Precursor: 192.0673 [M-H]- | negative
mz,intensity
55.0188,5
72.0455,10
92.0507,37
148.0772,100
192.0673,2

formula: C10H11NO3
fragments: 148.0772 C9H10NO-, 92.0507 C6H6N-, 72.0455 C3H6NO-, 55.0188 C3H3O-
smiles: CCC(=O)Nc1cccc(C(=O)O)c1
instrument: Orbitrap ID-X
collision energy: 30% (normalized)
